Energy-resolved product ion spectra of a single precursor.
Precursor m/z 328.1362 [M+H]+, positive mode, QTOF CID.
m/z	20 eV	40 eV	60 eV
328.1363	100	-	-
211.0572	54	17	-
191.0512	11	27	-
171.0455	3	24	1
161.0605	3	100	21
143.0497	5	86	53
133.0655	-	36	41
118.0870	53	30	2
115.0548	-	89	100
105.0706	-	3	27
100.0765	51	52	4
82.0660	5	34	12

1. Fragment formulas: 211.0572 C11H9F2O2+, 143.0497 C10H7O+, 118.0870 C5H12NO2+, 100.0765 C5H10NO+, 82.0660 C5H8N+
2. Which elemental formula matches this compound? C16H19F2NO4
3. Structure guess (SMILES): O=C(C1CC1c1ccc(OC(F)F)cc1)N1CC(O)CC(O)C1
